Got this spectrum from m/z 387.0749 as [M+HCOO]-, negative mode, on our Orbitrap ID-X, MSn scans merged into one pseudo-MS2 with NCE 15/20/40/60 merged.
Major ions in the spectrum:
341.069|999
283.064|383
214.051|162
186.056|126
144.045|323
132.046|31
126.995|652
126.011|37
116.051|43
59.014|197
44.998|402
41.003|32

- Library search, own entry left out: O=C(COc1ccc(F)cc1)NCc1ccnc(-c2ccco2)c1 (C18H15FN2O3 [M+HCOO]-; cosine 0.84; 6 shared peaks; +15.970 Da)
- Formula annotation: C18H15ClN2O3
- Which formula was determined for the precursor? C19H16ClN2O5-
- Main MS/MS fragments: 341.069 C18H14ClN2O3-, 214.051 C12H8NO3-, 144.045 C9H6NO-, 126.995 C6H4ClO-, 59.014 C2H3O2-
- Translate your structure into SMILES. O=C(COc1ccc(Cl)cc1)NCc1cncc(-c2ccco2)c1
